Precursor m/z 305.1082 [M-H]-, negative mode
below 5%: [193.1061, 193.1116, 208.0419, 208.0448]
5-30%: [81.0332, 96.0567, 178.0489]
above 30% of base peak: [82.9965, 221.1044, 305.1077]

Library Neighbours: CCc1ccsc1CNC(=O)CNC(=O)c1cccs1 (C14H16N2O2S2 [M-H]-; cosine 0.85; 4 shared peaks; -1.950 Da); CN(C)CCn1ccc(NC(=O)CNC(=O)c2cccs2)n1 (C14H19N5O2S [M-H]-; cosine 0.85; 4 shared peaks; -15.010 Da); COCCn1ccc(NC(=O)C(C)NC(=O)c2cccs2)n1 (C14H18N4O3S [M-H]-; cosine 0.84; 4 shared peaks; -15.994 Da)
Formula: C14H18N4O2S
Fragments: 221.1044 C10H13N4O2-, 178.0489 C7H6N4O2-, 96.0567 C4H6N3-, 82.9965 C4H3S-, 81.0332 C5H5O-
Smiles: CC(C)C(NC(=O)c1cccs1)C(=O)Nc1ccn(C)n1
Name: 3-methyl-N-(1-methyl-1H-pyrazol-3-yl)-2-[(thiophen-2-yl)formamido]butanamide
Instrument: Bruker timsTOF Pro 2
Collision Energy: stepped 20/40/60 eV
Ccs: 177.5
